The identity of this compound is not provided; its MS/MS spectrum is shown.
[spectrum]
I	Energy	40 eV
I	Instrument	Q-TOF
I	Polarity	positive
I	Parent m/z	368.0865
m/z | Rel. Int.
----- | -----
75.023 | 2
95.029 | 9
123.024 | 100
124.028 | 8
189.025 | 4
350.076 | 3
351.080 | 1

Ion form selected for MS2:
[M+H]+
Which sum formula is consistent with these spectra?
C19H14FN3O2S
Suggested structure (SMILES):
COc1ccc(-c2csc(NC(=O)c3ccccc3F)n2)cc1CC#N
